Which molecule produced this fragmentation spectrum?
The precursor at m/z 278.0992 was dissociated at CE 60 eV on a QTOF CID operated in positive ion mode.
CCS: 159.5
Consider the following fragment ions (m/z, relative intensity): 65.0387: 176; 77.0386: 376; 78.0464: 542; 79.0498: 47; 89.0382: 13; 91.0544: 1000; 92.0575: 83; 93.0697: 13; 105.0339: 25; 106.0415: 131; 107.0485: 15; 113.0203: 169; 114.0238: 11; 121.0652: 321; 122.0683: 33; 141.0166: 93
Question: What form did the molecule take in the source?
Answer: [M+H]+
Question: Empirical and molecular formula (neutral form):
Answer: C15H13F2NO2
Question: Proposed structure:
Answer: COc1cccc(CNC(=O)c2cc(F)ccc2F)c1
